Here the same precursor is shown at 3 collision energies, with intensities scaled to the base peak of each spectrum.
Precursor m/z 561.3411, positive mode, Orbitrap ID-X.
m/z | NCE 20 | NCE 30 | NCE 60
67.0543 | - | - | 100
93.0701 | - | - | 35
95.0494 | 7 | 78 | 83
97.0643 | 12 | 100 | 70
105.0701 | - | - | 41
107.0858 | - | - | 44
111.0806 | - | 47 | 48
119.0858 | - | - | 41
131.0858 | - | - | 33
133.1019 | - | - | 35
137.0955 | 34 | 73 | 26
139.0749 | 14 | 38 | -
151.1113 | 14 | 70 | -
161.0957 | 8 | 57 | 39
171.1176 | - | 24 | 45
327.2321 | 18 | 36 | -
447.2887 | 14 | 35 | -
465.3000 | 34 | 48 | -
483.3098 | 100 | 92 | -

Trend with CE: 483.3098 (C30H43O5+) dominant early, 67.0543 (C5H7+) dominant late.
1. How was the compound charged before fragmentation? [M+H]+
2. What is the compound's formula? C32H48O8
3. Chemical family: Steroids and steroid derivatives
4. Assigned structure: CC(=O)OC(C)(C)C=CC(=O)C(C)(O)C1C(O)CC2(C)C3CC=C4C(CC(O)C(O)C4(C)C)C3(C)C(=O)CC12C
5. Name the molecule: CUCURBITACIN Q1
